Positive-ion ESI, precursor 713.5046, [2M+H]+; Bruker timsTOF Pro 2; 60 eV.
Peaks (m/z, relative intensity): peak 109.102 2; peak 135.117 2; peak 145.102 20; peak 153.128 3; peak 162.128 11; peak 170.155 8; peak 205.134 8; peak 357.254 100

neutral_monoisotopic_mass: 356.2464. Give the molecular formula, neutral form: C22H32N2O2. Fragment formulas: 357.254 C22H33N2O2+, 162.128 C11H16N+, 145.102 C11H13+. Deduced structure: O=C(NCCC1Cc2ccccc2C1)NC1CCC2(CCOCC2)CC1. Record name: 3-[2-(2,3-dihydro-1H-inden-2-yl)ethyl]-1-{3-oxaspiro[5.5]undecan-9-yl}urea.
